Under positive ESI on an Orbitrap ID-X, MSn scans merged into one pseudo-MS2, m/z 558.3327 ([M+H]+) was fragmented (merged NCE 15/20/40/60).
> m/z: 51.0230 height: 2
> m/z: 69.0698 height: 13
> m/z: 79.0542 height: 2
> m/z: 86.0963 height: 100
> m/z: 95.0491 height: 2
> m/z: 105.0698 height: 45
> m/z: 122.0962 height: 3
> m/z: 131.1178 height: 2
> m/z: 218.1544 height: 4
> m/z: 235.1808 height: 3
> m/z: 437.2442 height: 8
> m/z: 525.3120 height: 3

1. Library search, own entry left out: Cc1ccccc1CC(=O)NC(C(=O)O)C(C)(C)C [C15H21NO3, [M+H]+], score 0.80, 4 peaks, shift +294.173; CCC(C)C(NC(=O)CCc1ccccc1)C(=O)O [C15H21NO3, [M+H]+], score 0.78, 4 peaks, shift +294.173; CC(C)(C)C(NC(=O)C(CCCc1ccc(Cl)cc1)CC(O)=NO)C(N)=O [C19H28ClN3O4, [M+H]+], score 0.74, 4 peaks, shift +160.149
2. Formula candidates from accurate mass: C34H43N3O4 (+0.1 ppm), C33H46F2NO2P (+3.6 ppm), C28H48ClN3O6 (+4.1 ppm); 92 CHNOPSFCl formulas within 5 ppm
3. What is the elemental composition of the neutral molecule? C34H43N3O4
4. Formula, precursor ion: C34H44N3O4+
5. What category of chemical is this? Organic acids and derivatives > Carboxylic acids and derivatives > Amino acids, peptides, and analogues
6. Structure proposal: Cc1cc(CCCC(CC(=O)NO)C(=O)NC(C(=O)NC(C)c2ccccc2)C(C)(C)C)ccc1-c1ccccc1
